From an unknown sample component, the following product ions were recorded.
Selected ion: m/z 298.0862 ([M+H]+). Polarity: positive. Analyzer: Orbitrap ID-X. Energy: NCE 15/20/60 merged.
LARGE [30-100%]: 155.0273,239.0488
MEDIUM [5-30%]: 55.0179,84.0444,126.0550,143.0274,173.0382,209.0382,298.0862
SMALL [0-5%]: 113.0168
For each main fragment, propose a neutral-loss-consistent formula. 239.0488 C10H11N2O3S+; 209.0382 C9H9N2O2S+; 173.0382 C6H9N2O2S+; 155.0273 C6H7N2OS+; 84.0444 C4H6NO+. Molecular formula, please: C12H15N3O4S. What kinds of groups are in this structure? amide, alcohol, thiazole. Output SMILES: CC(=O)N1CC(C(=O)Nc2ncc(C3(O)COC3)s2)C1.
